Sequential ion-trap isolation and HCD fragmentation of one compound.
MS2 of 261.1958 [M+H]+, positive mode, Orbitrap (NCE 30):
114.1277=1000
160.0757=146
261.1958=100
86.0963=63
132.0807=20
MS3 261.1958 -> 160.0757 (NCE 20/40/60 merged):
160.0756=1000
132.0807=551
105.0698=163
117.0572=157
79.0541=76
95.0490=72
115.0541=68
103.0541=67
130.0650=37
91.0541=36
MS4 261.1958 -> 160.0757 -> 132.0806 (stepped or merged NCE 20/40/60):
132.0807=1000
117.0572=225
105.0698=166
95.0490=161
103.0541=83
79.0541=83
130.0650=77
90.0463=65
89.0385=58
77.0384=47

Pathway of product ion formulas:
C16H25N2O+ -(C6H15N)-> C10H10NO+ -(CO)-> C9H10N+
{"formula": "C16H24N2O", "class": "Indoles and derivatives / Indolines", "smiles": "CCCN(CCC)CCc1cccc2c1CC(=O)N2", "name": "ropinirole"}
